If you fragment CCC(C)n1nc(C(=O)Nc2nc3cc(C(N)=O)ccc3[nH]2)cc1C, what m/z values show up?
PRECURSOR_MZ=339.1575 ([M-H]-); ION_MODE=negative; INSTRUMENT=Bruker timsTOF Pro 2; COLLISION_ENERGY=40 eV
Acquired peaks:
201.0419 100 C9H5N4O2-
175.0623 32 C8H7N4O-
283.0950 10 C13H11N6O2-
183.0316 8 C9H3N4O-
240.0889 8 C12H10N5O-
158.0357 8 C8H4N3O-
339.1585 7 C17H19N6O2-
